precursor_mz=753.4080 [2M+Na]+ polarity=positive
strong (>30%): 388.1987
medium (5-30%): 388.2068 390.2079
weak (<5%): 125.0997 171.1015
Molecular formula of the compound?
C22H27N3O2
Interpreted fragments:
388.1987 C22H27N3NaO2+
Instrument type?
Bruker timsTOF Pro 2
CE:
40 eV
Collision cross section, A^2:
276.8
